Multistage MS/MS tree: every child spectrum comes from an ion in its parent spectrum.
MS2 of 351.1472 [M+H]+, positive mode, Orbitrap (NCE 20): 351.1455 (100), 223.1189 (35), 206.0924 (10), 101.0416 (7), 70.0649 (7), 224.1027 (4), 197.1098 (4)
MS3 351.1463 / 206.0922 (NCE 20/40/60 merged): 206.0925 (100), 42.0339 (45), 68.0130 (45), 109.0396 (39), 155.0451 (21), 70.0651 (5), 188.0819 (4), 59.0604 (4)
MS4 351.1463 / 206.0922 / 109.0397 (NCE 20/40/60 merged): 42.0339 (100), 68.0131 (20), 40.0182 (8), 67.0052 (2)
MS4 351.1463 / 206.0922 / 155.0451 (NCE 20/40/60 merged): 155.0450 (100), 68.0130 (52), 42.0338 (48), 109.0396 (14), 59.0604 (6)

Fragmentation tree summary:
C16H23N4O3S+, minus C6H11NOS gives C10H12N3O2+, minus C5H7NO gives C5H5N2O+
Q: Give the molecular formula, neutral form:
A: C16H22N4O3S
Q: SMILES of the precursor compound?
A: c1(=O)cc(C(=O)N2CCC(NC(=O)C3CCCSC3)C2)nc(C)[nH]1
